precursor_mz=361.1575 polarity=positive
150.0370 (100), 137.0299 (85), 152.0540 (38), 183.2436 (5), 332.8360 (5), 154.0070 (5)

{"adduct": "[M+H]+", "candidate_formulas": "C15H28F3O2PS (+0.7 ppm), C19H24N2O3S (-1.5 ppm), C19H21FN2O4 (+4.7 ppm), C11H20F4N6O3 (-8.5 ppm), C15H30Cl2O5 (+8.9 ppm); 90 CHNOPSFCl formulas within 10 ppm", "formula": "C19H24N2O3S", "fragments": "154.0070 C7H6O2S+; 152.0540 C8H10NS+; 150.0370 C8H8NS+; 137.0299 C7H7NS+", "groups": "aniline nitrogen; sulfonamide; benzene ring", "smiles": "CC(C)Oc1ccccc1CNc1cccc(S(=O)(=O)NC2CC2)c1", "instrument": "Bruker timsTOF Pro 2", "collision_energy": "60 eV", "ccs": "194.6"}
